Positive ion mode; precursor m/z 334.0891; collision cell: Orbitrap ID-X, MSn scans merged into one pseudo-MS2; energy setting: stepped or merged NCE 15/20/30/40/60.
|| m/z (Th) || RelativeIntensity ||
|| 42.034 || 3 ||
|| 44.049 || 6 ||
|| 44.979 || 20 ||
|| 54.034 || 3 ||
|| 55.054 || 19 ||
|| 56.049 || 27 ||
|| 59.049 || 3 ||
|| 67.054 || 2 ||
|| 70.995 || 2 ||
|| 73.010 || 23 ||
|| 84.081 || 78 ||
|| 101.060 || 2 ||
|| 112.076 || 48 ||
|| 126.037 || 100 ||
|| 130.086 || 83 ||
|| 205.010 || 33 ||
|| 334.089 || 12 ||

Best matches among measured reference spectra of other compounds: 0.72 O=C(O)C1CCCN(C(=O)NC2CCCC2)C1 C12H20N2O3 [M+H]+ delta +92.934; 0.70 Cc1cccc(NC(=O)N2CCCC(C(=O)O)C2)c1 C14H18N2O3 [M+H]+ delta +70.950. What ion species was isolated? [M+H]+. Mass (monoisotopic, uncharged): 333.0817. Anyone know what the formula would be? C12H19N3O4S2. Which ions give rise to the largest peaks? 205.010 C6H9N2O2S2+; 130.086 C6H12NO2+; 126.037 C6H8NS+; 112.076 C6H10NO+; 84.081 C5H10N+. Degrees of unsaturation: 5. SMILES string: Cc1csc(C(C)NS(=O)(=O)N2CCCC(C(=O)O)C2)n1.
